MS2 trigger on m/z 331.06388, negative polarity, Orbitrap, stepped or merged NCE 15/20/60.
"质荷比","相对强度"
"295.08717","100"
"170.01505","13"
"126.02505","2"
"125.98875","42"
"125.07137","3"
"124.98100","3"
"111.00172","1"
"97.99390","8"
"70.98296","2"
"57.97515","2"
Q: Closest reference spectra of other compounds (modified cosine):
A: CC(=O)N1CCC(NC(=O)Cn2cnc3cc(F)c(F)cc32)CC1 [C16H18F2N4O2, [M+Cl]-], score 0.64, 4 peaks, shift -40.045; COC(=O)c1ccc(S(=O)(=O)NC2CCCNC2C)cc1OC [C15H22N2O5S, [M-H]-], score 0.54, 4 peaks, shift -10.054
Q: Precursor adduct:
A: [M+Cl]-
Q: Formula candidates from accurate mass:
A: C10H10F2N8O (-0.3 ppm), C12H16N4O3S (+0.6 ppm), C9H14F2N4O5 (+4.2 ppm), C9H14F6N2O2 (-5.0 ppm); 19 CHNOPSFCl formulas within 5 ppm
Q: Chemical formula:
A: C12H16N4O3S
Q: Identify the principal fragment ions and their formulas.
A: 295.08717 C12H15N4O3S-
Q: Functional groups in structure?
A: ester, imidazole
Q: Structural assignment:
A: O1CCCC1CNc1nn2cnc(C(=O)OCC)c2s1
